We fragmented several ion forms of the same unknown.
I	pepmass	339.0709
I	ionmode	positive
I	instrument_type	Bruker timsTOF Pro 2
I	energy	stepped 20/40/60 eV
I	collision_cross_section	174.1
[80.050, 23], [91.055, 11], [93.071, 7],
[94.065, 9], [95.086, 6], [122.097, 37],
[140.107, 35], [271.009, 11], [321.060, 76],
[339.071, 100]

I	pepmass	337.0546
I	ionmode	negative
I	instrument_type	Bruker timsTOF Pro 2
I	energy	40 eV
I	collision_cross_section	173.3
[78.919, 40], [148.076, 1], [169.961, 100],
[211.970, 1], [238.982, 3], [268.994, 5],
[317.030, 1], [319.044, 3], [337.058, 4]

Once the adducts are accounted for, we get 338.0636 from 339.0709 as [M+H]+, 338.0619 from 337.0546 as [M-H]-.
1. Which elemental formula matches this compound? C15H19BrN2O2
2. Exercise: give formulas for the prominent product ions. from the [M-H]- precursor, 268.994 C10H10BrN2O2-; 238.982 C9H8BrN2O-; 169.961 C6H5BrN-; 78.919 Br-
3. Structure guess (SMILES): O=C(CN1CC(O)CC1C1CC1)Nc1ccc(Br)cc1
